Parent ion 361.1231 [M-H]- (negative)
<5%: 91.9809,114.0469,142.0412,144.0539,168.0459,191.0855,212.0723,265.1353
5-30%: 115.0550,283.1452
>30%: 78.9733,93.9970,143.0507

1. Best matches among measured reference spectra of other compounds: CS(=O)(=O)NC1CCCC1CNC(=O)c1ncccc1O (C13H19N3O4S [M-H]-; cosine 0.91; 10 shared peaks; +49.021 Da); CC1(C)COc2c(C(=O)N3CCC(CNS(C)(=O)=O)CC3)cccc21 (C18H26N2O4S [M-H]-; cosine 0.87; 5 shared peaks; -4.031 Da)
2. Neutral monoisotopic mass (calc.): 362.1300
3. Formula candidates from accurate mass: C18H22N2O4S (+1.0 ppm), C21H18F4O (+2.8 ppm), C16H27O5PS (-3.6 ppm), C18H25ClF2OS (+5.8 ppm); 102 CHNOPSFCl formulas within 10 ppm
4. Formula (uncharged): C18H22N2O4S
5. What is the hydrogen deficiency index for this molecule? 9
6. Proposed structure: CS(=O)(=O)NCC1CCCCN1C(=O)c1cc2ccccc2cc1O
7. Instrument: Bruker timsTOF Pro 2
8. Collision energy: 60 eV
9. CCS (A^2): 185.2
